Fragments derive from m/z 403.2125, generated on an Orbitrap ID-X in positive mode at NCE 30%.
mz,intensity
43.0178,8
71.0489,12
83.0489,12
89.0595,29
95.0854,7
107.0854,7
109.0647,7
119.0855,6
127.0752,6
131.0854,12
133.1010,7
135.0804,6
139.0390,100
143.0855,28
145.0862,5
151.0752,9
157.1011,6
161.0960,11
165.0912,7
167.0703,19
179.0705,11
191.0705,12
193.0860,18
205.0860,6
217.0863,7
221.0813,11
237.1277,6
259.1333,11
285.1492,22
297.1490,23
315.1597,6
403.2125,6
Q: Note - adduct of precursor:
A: [M+H]+
Q: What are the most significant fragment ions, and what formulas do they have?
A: 297.1490 C19H21O3+, 285.1492 C18H21O3+, 143.0855 C11H11+, 139.0390 C7H7O3+, 89.0595 C4H9O2+
Q: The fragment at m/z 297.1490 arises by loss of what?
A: C4H10O3
Q: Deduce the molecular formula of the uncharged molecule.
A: C23H30O6
Q: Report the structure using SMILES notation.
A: COc1cc(C=CC=CC=CC(C)=CC2(C)OC(C)C(C)(O)C2O)oc(=O)c1C
Q: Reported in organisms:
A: Aspergillus terreus
